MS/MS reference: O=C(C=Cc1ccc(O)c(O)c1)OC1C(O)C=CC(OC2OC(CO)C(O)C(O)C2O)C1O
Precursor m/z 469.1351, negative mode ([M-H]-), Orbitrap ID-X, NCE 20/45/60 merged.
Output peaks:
109.0295[4.1] [C6H5O2-] 127.0401[2.9] [C6H7O3-] 133.0296[11.6] [C8H5O2-] 134.0374[7.9] [C8H6O2-] 135.0451[100.0] [C8H7O2-] 161.0244[27.5] [C9H5O3-] 179.0349[71.0] [C9H7O4-] 469.1327[26.0]
